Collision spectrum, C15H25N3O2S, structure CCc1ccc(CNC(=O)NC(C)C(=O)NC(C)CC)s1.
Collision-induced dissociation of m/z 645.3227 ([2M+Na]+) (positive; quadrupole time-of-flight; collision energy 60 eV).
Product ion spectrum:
167.115 18 C7H16N2NaO+
193.095 16 C8H14N2NaO2+
334.156 100 C15H25N3NaO2S+
CCS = 258.7
